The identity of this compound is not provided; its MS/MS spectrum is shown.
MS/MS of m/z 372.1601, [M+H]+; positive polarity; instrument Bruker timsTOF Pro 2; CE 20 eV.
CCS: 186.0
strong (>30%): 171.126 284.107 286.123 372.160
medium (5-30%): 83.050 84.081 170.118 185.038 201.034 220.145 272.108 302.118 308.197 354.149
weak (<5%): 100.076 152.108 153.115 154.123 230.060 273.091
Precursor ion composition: C16H26N3O5S+. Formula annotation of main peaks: 354.149 C16H24N3O4S+, 302.118 C12H20N3O4S+, 286.123 C12H20N3O3S+, 284.107 C12H18N3O3S+, 272.108 C11H18N3O3S+, 171.126 C9H17NO2+, 170.118 C9H16NO2+, 84.081 C5H10N+. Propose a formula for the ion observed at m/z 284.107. C12H18N3O3S+. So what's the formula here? C16H25N3O5S. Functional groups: sulfonamide; morpholine; pyrazole. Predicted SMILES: CC1(C)CN(S(=O)(=O)c2cnn(C3CCOC3)c2)CC2(CCOC2)O1.
